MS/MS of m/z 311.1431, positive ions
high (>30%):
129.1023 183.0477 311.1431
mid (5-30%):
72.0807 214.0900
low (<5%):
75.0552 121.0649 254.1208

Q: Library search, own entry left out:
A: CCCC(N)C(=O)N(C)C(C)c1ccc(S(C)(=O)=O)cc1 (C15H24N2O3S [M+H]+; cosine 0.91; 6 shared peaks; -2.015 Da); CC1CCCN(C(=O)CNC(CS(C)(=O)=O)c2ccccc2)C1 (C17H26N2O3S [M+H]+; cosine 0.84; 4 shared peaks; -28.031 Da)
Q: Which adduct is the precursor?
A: [M+H]+
Q: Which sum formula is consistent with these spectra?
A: C15H22N2O3S
Q: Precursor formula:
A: C15H23N2O3S+
Q: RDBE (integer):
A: 6
Q: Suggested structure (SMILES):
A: CC(c1ccc(S(C)(=O)=O)cc1)N(C)C(=O)NC1CCC1
Q: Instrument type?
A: Orbitrap ID-X
Q: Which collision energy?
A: 15% (normalized)
